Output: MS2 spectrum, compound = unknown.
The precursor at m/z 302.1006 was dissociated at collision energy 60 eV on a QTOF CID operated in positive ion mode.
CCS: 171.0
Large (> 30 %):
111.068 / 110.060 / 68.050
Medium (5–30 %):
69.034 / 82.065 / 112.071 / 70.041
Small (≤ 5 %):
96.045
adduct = [M+H]+
neutral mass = 301.0926
precursor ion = C14H15F3NO3+
fragments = 111.068 C6H9NO+, 110.060 C6H8NO+, 68.050 C4H6N+
formula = C14H14F3NO3
rdbe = 7
groups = benzene ring; trifluoromethyl
smiles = Cc1nc(COc2ccc(OCC(F)(F)F)cc2)oc1C
